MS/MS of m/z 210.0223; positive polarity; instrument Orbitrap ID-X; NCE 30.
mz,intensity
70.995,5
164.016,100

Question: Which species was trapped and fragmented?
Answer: [M+H]+
Question: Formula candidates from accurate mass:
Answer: C7HF2N5O (+0.5 ppm), C9H7NO3S (+1.7 ppm), C7H9F2NS2 (+2.8 ppm), C6H8FNO4S (-3.7 ppm); 5 CHNOPSFCl formulas within 5 ppm
Question: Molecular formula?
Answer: C9H7NO3S
Question: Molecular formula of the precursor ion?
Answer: C9H8NO3S+
Question: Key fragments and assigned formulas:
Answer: 164.016 C8H6NOS+
Question: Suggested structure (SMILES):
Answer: O=C(O)Cc1csc(-c2ccco2)n1
